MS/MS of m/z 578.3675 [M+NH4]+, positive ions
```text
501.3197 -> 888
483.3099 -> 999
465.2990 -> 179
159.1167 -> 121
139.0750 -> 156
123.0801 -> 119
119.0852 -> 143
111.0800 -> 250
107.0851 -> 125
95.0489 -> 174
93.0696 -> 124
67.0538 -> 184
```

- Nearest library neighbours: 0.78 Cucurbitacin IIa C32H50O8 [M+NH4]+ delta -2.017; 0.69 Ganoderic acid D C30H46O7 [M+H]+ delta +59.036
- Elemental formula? C32H48O8
- Any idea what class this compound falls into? Lipids and lipid-like molecules > Steroids and steroid derivatives
- Functional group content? ester; ketone; alcohol; steroid-type tetracycle
- Structure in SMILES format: CC(=O)OC(C)(C)C=CC(=O)C(C)(O)C1C(O)CC2(C)C3CC=C4C(CC(O)C(O)C4(C)C)C3(C)C(=O)CC12C
- Exam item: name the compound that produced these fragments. CUCURBITACIN Q1
- Natural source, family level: Elaeocarpaceae
- Which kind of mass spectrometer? Orbitrap ID-X, MSn scans merged into one pseudo-MS2
- Energy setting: NCE 15/20/40/60 merged
